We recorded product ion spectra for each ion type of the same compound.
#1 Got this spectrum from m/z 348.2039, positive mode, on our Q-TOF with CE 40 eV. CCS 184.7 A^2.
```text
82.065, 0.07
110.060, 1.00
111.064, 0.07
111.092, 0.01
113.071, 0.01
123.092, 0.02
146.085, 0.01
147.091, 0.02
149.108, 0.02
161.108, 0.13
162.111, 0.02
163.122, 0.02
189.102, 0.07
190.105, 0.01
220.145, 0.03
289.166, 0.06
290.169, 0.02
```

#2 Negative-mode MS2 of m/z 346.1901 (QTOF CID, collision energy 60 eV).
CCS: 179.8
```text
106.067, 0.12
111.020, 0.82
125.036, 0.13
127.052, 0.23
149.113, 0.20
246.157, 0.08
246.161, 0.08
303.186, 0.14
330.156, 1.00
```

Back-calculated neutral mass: 347.1966 from 348.2039 as [M+H]+, 347.1974 from 346.1901 as [M-H]-.
What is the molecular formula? C17H25N5O3. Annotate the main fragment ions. from the [M-H]- precursor, 330.156 C16H20N5O3-; 303.186 C16H23N4O2-; 127.052 C5H7N2O2-; 125.036 C5H5N2O2-; 111.020 C4H3N2O2-. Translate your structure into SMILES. Cc1nn(C)c(C)c1C1C(CN2C(=O)NC(C)(C)C2=O)CC(=O)N1C.
